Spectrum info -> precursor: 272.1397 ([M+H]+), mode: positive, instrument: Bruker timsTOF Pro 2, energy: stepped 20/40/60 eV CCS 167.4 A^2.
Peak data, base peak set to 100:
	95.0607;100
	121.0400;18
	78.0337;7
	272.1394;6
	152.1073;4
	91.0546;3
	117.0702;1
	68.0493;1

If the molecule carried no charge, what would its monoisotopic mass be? 271.1321
Formula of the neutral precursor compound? C15H17N3O2
Key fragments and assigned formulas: 152.1073 C9H14NO+; 121.0400 C6H5N2O+; 95.0607 C5H7N2+; 78.0337 C5H4N+
Structural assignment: O=C(Nc1ccncc1)NC(CO)Cc1ccccc1
